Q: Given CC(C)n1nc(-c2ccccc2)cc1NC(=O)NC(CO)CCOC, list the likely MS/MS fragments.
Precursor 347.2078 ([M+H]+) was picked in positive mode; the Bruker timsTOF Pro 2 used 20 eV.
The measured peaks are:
347.208 ... 55 [C18H27N4O3+]
305.161 ... 5 [C15H21N4O3+]
287.151 ... 4 [C15H19N4O2+]
273.135 ... 5 [C14H17N4O2+]
228.114 ... 100 [C13H14N3O+]
202.135 ... 13 [C12H16N3+]
186.067 ... 13 [C10H8N3O+]
160.088 ... 14 [C9H10N3+]
120.103 ... 14 [C5H14NO2+]
CCS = 190.0
